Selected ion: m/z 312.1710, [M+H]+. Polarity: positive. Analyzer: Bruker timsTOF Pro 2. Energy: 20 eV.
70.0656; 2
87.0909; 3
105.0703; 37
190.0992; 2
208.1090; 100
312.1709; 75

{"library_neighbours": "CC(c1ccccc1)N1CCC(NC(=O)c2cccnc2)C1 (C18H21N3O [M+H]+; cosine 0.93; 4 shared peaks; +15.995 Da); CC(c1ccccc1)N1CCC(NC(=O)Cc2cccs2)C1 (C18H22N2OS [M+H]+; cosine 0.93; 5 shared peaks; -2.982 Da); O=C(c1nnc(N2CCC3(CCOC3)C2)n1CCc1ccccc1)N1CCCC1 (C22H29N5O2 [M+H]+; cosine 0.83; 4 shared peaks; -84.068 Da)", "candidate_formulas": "C18H21N3O2 (+1.1 ppm), C17H26ClNO2 (-4.8 ppm), C12H26ClN3O4 (+8.2 ppm), C14H27ClFNO3 (-8.4 ppm); 26 CHNOPSFCl formulas within 10 ppm", "formula": "C18H21N3O2", "precursor_ion": "C18H22N3O2+", "fragments": "208.1090 C10H14N3O2+; 105.0703 C8H9+; 87.0909 C4H11N2+", "rdbe": "10", "smiles": "CC(c1ccccc1)N1CCC(NC(=O)c2ccc(O)nc2)C1"}
